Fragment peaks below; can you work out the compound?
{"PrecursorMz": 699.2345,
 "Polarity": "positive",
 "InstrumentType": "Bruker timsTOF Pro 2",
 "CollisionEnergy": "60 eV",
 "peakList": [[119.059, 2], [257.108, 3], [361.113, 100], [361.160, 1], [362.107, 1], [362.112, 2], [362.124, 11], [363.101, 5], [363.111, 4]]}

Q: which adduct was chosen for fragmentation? [2M+Na]+. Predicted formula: C12H20F2N4O3S. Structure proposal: Cc1nc(S(=O)(=O)N2CCN(CC(F)(F)CO)CC2)cn1C.
